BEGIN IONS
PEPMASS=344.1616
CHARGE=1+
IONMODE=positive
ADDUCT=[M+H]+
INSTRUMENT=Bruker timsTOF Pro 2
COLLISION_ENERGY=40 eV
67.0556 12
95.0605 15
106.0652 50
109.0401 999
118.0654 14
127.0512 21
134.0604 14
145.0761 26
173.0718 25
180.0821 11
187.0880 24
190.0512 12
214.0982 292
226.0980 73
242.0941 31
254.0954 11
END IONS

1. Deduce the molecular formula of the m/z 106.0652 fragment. C7H8N+
2. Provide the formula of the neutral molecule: C18H21N3O4
3. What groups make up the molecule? carboxylic acid, amide, benzene ring, pyrazole
4. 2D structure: Cc1cc(C(=O)Nc2cccc(CC(=O)O)c2)n(C2CCOCC2)n1
